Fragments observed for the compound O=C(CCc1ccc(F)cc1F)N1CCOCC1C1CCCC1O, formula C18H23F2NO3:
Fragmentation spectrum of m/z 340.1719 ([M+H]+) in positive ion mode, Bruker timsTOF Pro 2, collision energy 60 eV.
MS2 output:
Intense (over 30%)	127.036; 141.052
Moderate (5 to 30%)	86.060; 101.039; 121.045; 154.123
Faint (up to 5%)	72.045; 91.055; 101.020
